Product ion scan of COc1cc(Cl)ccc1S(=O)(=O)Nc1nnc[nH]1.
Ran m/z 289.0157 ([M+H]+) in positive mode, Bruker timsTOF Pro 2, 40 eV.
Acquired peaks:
- big peaks (> 30 %): 77.039 [C6H5+], 111.000 [C6H4Cl+]
- mid-size peaks (5–30 %): 75.023 [C6H3+], 93.034 [C6H5O+], 94.041, 113.015 [C6H6Cl+], 125.987, 129.010 [C6H6ClO+], 157.006
- small peaks (≤ 5 %): 65.039, 74.015 [C6H2+], 139.006, 204.972 [C7H6ClO3S+]
